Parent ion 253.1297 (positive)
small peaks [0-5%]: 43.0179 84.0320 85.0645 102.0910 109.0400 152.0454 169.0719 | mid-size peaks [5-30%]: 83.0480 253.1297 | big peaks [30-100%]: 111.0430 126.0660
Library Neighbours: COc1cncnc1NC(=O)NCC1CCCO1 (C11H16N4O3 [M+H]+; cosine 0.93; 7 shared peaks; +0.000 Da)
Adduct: [M+H]+
Neutral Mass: 252.1222
Candidate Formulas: C11H16N4O3 (+0.7 ppm), C11H24O2S2 (+2.6 ppm), C8H17FN4O4 (-3.8 ppm), C6H17ClN8O (+4.1 ppm); 5 CHNOPSFCl formulas within 5 ppm
Formula: C11H16N4O3
Precursor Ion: C11H17N4O3+
Fragments: 169.0719 C6H9N4O2+; 126.0660 C5H8N3O+; 83.0480 C3H5N3+
Smiles: C1CC(C)(NC(=O)Nc2ncncc2OC)CO1
Instrument: Orbitrap ID-X
Collision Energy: merged NCE 20/30/60
